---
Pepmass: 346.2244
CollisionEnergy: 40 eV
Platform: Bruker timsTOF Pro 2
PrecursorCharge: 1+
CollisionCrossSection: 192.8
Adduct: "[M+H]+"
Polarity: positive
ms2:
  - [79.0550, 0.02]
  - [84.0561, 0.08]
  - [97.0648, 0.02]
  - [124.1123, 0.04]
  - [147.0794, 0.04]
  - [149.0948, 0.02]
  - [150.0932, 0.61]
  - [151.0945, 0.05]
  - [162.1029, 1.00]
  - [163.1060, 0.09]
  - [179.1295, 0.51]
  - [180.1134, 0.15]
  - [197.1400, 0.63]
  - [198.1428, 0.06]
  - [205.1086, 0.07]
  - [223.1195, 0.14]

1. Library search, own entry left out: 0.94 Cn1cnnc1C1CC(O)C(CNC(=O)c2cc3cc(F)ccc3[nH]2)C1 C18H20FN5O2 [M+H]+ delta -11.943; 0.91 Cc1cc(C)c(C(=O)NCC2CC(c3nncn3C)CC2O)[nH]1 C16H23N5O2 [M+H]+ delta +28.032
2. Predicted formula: C18H27N5O2
3. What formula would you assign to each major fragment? 223.1195 C10H15N4O2+, 205.1086 C10H13N4O+, 197.1400 C9H17N4O+, 180.1134 C9H14N3O+, 179.1295 C9H15N4+, 162.1029 C9H12N3+, 150.0932 C9H12NO+, 84.0561 C3H6N3+
4. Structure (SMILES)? c1(CC(C)C)c[nH]c(C(=O)NCC2CC(c3nncn3C)CC2O)c1
